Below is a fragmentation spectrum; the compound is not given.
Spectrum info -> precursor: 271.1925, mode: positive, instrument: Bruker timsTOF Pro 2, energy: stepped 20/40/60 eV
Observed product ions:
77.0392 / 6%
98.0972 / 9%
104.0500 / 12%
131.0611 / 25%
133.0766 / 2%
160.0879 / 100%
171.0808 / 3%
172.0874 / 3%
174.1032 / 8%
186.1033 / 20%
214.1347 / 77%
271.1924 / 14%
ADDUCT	[M+H]+
FORMULA	C16H22N4
SMILES	Cc1cc(N2CCC(NC3CC3)CC2)c(C#N)c(C)n1
